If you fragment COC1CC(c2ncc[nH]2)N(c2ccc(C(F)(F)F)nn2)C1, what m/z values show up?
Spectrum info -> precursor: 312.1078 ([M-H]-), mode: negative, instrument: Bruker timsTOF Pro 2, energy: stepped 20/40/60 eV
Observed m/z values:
162.028	100	C5H3F3N3-
280.081	85	C12H9F3N5-
210.078	30	C11H8N5-
105.045	25	C6H5N2-
312.108	24	C13H13F3N5O-
94.009	14
114.016	5	C5H2F2N-
192.058	4	C9H7FN3O-
173.033	4	C7H4F3N2-
Ion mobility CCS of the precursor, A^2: 190.5
